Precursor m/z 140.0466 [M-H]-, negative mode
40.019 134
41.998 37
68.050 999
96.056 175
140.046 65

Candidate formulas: C5H7N3O2 (+0.4 ppm)
Assigned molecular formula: C5H7N3O2
Fragmentation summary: 96.056 C4H6N3-
Which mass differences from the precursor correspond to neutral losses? CO2 (carbon dioxide) to 96.056
What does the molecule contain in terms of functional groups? carboxylic acid
Which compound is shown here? 1-ETHYL-1H-1,2,3-TRIAZOLE-5-CARBOXYLIC ACID
Structure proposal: CCn1nncc1C(=O)O
Instrument: Orbitrap ID-X, MSn scans merged into one pseudo-MS2
Energy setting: stepped or merged NCE 15/20/40/60
